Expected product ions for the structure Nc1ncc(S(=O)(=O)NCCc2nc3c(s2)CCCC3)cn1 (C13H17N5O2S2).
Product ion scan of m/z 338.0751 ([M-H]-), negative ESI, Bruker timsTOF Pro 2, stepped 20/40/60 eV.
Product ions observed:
77.9660 : 3 <NO2S-> | 93.0335 : 5 | 121.0518 : 2 | 124.0229 : 14 <C6H6NS-> | 152.0544 : 49 <C8H10NS-> | 156.9952 : 11 <C4H3N3O2S-> | 173.0142 : 13 <C4H5N4O2S-> | 185.0140 : 35 <C5H5N4O2S-> | 338.0750 : 100 <C13H16N5O2S2->
Ion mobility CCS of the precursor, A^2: 180.1
